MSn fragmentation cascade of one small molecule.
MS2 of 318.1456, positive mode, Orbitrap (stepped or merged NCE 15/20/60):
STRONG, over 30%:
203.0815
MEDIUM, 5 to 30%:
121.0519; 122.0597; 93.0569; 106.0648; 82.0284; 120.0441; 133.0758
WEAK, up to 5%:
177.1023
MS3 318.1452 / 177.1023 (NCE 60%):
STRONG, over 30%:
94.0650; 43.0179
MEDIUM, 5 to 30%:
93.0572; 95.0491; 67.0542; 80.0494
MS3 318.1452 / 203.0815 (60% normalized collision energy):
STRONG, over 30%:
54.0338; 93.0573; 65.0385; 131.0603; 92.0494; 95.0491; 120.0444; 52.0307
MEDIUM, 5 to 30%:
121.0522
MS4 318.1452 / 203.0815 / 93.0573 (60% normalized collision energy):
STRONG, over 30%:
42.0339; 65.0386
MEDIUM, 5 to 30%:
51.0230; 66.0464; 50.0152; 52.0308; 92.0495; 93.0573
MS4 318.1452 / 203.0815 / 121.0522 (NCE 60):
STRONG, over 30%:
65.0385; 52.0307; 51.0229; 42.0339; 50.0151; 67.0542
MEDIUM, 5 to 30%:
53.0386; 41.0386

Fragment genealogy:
C16H20N3O4+, minus C6H7NO3 gives C10H13N2O+
C16H20N3O4+, minus C5H9NO2 gives C11H11N2O2+, minus C5H4NO2 gives C6H7N+
C16H20N3O4+, minus C5H9NO2 gives C11H11N2O2+, minus C4H4NO gives C7H7NO+
{"adduct": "[M+H]+", "formula": "C16H19N3O4", "smiles": "Cc1cc(-n2c(C)cc(C(=O)N3CCCC3C(=O)O)c2C)no1"}
